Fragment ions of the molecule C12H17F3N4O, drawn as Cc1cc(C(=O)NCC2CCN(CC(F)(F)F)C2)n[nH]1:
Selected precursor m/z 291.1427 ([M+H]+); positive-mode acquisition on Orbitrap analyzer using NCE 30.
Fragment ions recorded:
BIG PEAKS (>30%) at m/z 109.0396 [C5H5N2O+], 111.0552 [C5H7N2O+], 122.0712 [C6H8N3+], 164.0681 [C7H9F3N+], 166.0838 [C7H11F3N+], 291.1428 [C12H18F3N4O+].
MID-SIZE PEAKS (5-30%) at m/z 124.0869 [C6H10N3+], 180.1132 [C9H14N3O+], 183.1104 [C7H14F3N2+], 192.1131 [C10H14N3O+], 273.1322 [C12H16F3N4+].
